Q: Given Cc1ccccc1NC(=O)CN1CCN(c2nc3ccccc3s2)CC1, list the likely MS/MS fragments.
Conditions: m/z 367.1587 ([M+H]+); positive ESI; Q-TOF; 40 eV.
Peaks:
{"mz_array": [80.050, 82.066, 150.038, 151.034, 177.049, 189.049, 203.065, 232.091], "intensity_array": [9, 25, 5, 27, 100, 9, 20, 28], "annotation": ["C5H6N+", "C5H8N+", "", "C7H7N2S+", "C9H9N2S+", "C10H9N2S+", "C11H11N2S+", "C12H14N3S+"]}
Ion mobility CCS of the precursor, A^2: 191.8
